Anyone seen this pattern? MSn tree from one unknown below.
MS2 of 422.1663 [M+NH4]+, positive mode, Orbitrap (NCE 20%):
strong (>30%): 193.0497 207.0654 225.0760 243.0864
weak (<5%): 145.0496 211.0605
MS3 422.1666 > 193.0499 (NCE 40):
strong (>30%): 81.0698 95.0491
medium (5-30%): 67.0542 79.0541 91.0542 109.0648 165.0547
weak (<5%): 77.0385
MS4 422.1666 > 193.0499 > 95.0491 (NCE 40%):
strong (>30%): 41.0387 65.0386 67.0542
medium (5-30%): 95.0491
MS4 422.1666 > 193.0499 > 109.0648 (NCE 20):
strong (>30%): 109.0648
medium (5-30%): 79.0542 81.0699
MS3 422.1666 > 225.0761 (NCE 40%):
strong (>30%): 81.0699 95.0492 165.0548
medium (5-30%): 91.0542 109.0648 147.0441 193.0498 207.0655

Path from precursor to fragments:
C17H28NO11+ -(C7H19NO7)-> C10H9O4+ -(C4H2O3)-> C6H7O+
C17H28NO11+ -(C7H19NO7)-> C10H9O4+ -(C3O3)-> C7H9O+
C17H28NO11+ -(C6H15NO6)-> C11H13O5+
{"formula": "C17H24O11", "class": "Terpene glycosides", "smiles": "COC(=O)C1=COC(OC2OC(CO)C(O)C(O)C2O)C2C(C)CC(=O)C12O", "name": "Hastatoside", "main_family": "Verbenaceae"}
